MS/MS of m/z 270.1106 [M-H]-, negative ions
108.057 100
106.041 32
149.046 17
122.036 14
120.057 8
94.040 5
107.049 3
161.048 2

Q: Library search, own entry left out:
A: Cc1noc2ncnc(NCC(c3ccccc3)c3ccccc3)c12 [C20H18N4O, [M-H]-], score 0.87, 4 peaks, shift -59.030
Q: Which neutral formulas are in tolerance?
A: C12H13N7O (-1.0 ppm), C11H17N3O5 (+3.9 ppm), C8H21N3O5S (-8.5 ppm); 20 CHNOPSFCl formulas within 10 ppm
Q: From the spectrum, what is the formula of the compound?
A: C12H13N7O
Q: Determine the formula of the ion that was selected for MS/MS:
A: C12H12N7O-
Q: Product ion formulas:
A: 149.046 C6H5N4O-, 122.036 C5H4N3O-, 120.057 C6H6N3-, 108.057 C5H6N3-, 106.041 C5H4N3-, 94.040 C4H4N3-
Q: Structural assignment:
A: N1(c2ncnc3onc(C)c23)CCCC1c1ncn[nH]1
Q: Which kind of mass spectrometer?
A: Bruker timsTOF Pro 2
Q: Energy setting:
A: 40 eV
Q: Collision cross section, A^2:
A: 158.9
